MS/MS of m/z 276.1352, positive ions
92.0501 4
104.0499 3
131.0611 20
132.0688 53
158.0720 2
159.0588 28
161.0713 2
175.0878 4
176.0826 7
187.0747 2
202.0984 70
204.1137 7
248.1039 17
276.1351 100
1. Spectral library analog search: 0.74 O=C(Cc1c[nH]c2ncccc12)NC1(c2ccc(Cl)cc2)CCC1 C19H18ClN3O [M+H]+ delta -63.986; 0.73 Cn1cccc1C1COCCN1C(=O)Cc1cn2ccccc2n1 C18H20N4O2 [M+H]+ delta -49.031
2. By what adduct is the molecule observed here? [M+H]+
3. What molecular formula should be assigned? C14H17N3O3
4. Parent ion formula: C14H18N3O3+
5. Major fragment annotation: 248.1039 C12H14N3O3+; 204.1137 C11H14N3O+; 202.0984 C11H12N3O+; 176.0826 C9H10N3O+; 132.0688 C8H8N2+; 131.0611 C8H7N2+
6. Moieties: ester, amide, benzene ring, imidazole
7. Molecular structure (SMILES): O(CC)C(=O)C(C)NC(=O)c1ccc2c(c1)ncn2C
8. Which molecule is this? ethyl 2-[(1-methyl-1H-1,3-benzodiazol-5-yl)formamido]propanoate
9. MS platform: Bruker timsTOF Pro 2
10. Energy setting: 20/40/60 eV combined
11. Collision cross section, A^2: 172.9
